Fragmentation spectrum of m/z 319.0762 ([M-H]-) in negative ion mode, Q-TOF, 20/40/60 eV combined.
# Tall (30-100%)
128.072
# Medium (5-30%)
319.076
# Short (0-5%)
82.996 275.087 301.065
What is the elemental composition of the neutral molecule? C15H16N2O4S
Functional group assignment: carboxylic acid, amide, piperidine, thiophene
What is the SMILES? O=C(O)C1CCCCN1C(=O)Cc1coc(-c2cccs2)n1
